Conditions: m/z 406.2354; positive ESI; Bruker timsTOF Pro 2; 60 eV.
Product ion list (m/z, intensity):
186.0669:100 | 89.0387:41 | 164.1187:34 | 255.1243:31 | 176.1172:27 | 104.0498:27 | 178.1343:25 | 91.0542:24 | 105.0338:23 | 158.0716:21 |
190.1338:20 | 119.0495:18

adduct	[M+H]+
precursor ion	C22H28N7O+
fragments	255.1243 C14H15N4O+; 186.0669 C10H8N3O+; 176.1172 C10H14N3+; 164.1187 C9H14N3+; 89.0387 C7H5+
formula	C22H27N7O
groups	amide; aniline nitrogen; benzene ring; piperazine; pyrimidine
smiles	Cc1cc(N2CCN(C(=O)c3ccc(Cn4cncn4)cc3)CC2)nc(C(C)C)n1
name	4-methyl-2-(propan-2-yl)-6-(4-{4-[(1H-1,2,4-triazol-1-yl)methyl]benzoyl}piperazin-1-yl)pyrimidine
